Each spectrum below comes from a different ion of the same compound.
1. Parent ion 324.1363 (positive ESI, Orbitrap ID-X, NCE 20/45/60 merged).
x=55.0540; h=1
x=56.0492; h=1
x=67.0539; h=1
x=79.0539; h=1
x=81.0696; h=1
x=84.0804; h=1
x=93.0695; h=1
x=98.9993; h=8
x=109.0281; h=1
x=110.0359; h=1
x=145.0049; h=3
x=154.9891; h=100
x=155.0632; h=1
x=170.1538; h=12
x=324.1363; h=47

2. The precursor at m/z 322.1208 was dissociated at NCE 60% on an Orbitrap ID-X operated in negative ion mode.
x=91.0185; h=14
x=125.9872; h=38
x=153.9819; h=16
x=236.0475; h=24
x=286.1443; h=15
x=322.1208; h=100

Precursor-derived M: 323.1290 from 324.1363 as [M+H]+, 323.1281 from 322.1208 as [M-H]-.
Assigned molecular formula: C17H22ClNO3. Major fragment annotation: from the [M-H]- precursor, 286.1443 C17H20NO3-; 236.0475 C12H11ClNO2-; 153.9819 C7H3ClO2-; 125.9872 C6H3ClO-; 91.0185 C6H3O-. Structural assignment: O=C(c1ccc(O)c(Cl)c1)N1CCC(C2CCOCC2)CC1.
